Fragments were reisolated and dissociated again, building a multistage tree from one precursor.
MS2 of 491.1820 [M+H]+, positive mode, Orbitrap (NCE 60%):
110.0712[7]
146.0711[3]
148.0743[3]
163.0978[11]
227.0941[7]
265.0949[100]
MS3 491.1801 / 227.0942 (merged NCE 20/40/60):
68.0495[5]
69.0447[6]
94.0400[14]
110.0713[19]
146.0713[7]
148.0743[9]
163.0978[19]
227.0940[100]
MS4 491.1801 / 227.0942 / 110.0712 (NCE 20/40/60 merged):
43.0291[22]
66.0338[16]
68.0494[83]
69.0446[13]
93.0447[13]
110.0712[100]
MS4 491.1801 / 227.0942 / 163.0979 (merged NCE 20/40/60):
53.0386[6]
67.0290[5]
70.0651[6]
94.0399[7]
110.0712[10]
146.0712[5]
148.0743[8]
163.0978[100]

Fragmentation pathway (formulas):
C23H23F4N6O2+, minus C14H11F3N2 gives C9H12FN4O2+, minus CHFO2 gives C8H11N4+
formula: C23H22F4N6O2
class: Organoheterocyclic compounds > Pyridines and derivatives > Bipyridines and oligopyridines
smiles: Cc1cc(C(C)Nc2nccc(N3C(=O)OCC3C(C)F)n2)ncc1-c1ccnc(C(F)(F)F)c1
